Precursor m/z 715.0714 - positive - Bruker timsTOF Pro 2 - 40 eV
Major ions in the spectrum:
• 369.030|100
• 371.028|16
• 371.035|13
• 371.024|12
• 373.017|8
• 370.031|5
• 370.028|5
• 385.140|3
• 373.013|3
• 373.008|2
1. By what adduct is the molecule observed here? [2M+Na]+
2. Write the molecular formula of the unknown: C14H11ClN6OS
